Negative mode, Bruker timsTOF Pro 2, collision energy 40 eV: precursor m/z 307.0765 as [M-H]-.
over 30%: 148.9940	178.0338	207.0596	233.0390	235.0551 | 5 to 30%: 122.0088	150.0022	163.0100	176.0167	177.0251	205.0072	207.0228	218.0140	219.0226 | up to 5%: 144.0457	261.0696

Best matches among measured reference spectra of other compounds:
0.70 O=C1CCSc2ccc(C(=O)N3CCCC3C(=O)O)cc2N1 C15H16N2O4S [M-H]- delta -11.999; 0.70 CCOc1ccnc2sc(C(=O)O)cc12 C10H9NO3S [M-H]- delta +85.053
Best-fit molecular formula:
C14H16N2O4S
Assign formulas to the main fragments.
235.0551 C11H11N2O2S-, 233.0390 C11H9N2O2S-, 207.0596 C10H11N2OS-, 178.0338 C9H8NOS-, 148.9940 C7H3NOS-
2D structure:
CC(C(=O)O)N(C)C(=O)c1ccc2c(c1)NC(=O)CCS2
